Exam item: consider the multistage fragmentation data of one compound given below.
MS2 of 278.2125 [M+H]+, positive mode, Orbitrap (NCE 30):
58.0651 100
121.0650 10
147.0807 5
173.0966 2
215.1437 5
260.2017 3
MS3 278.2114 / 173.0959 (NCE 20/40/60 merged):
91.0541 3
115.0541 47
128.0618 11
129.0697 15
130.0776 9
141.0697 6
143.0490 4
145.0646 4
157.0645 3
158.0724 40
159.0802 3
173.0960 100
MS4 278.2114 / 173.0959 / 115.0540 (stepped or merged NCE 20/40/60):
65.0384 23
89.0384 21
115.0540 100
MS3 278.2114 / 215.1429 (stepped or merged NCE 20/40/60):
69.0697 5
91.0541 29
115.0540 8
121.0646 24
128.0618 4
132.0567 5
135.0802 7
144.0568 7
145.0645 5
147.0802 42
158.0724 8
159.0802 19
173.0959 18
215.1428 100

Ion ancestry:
C17H28NO2+, minus C5H15NO gives C12H13O+, minus C3H6O gives C9H7+
C17H28NO2+, minus C2H9NO gives C15H19O+
Question: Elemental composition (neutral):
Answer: C17H27NO2
Question: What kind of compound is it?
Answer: Benzenoids > Phenol ethers > Anisoles
Question: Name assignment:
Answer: venlafaxine
Question: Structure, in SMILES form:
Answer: COc1ccc(C(CN(C)C)C2(O)CCCCC2)cc1
